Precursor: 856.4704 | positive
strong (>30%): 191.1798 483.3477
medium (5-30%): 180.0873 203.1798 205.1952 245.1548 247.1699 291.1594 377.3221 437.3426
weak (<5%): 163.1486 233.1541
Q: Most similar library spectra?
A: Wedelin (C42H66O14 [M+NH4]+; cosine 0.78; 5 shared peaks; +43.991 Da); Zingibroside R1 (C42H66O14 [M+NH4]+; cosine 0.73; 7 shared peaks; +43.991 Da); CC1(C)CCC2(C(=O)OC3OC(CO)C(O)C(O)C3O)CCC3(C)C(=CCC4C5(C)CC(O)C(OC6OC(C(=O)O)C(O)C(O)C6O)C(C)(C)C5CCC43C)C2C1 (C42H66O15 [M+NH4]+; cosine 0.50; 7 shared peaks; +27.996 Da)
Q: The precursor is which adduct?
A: [M+NH4]+
Q: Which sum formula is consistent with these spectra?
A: C43H66O16
Q: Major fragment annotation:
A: 483.3477 C31H47O4+; 437.3426 C30H45O2+; 377.3221 C28H41+; 291.1594 C17H23O4+; 247.1699 C16H23O2+; 205.1952 C15H25+; 203.1798 C15H23+; 191.1798 C14H23+
Q: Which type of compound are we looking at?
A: Lipids and lipid-like molecules > Prenol lipids > Terpene glycosides
Q: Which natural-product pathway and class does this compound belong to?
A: Terpenoids / Triterpenoids / Oleanane triterpenoids
Q: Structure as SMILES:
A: COC(=O)C1(C)CCC2(C(=O)OC3OC(CO)C(O)C(O)C3O)CCC3(C)C(=CCC4C5(C)CCC(OC6OC(C(=O)O)C(O)C(O)C6O)C(C)(C)C5CCC43C)C2C1
Q: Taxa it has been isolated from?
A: Talinum fruticosum, Chenopodium quinoa
Q: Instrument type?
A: Orbitrap ID-X
Q: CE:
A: NCE 20
